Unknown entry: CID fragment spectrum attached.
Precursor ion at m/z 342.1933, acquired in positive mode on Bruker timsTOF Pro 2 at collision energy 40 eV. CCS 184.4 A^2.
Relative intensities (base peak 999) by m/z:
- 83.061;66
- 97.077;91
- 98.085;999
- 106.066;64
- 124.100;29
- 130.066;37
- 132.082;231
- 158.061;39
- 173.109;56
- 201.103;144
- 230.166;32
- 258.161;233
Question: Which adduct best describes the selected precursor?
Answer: [M+H]+
Question: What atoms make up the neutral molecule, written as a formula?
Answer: C18H23N5O2
Question: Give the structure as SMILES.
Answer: o1nc(CN2CCN(C3CCc4ccccc4NC3=O)CC2)nc1C
Question: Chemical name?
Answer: 3-{4-[(5-methyl-1,2,4-oxadiazol-3-yl)methyl]piperazin-1-yl}-2,3,4,5-tetrahydro-1H-1-benzazepin-2-one
